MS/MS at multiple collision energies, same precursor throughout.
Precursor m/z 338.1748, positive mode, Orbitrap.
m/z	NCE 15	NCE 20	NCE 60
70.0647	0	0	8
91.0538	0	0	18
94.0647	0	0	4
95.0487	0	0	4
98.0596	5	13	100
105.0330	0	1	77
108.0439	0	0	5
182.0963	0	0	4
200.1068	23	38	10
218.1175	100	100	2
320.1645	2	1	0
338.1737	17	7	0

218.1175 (C13H16NO2+) is most intense at low collision energy but is overtaken by 98.0596 (C5H8NO+) at high collision energy.
Q: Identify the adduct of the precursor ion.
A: [M+H]+
Q: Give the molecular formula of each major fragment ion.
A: 218.1175 C13H16NO2+, 200.1068 C13H14NO+, 105.0330 C7H5O+, 98.0596 C5H8NO+, 91.0538 C7H7+
Q: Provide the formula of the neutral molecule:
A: C21H23NO3
Q: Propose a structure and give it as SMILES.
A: CN1C(CC(=O)c2ccccc2)CC(O)C1CC(=O)c1ccccc1
